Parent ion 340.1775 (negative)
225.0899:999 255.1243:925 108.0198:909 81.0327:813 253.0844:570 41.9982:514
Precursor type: [M-H]-. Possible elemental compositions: C18H23N5O2 (-1.2 ppm), C13H24ClN9 (+1.3 ppm), C12H29Cl2N7 (-4.0 ppm), C15H24FN5O3 (-4.5 ppm); 16 CHNOPSFCl formulas within 5 ppm. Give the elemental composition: C18H23N5O2. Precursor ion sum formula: C18H22N5O2-. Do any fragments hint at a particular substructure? 41.9982 = cyanate. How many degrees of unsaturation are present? 10. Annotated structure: CNCc1c(C)cc(C(=O)Nc2cn[nH]c2C(=O)NC2CC2)cc1C. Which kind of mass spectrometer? Orbitrap ID-X. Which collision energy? NCE 60.
